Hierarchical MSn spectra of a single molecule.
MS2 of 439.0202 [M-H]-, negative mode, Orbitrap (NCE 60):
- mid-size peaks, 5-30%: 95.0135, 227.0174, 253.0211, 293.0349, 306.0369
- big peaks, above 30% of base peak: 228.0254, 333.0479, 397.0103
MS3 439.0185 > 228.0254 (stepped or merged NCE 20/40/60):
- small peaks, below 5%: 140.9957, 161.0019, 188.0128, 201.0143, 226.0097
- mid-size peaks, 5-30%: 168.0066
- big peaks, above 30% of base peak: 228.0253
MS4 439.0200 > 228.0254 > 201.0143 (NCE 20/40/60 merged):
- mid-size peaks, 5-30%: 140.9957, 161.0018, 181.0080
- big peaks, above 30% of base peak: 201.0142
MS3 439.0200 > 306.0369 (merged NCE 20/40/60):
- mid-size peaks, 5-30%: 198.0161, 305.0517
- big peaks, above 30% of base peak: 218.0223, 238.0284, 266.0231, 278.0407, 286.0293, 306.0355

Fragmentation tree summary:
C16H9F6N2O4S- -(C8H5NO4S)-> C8H4F6N- -(CHN)-> C7H3F6-
formula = C16H10F6N2O4S
smiles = O=C1COc2ccc(S(=O)(=O)Nc3cc(C(F)(F)F)cc(C(F)(F)F)c3)cc2N1
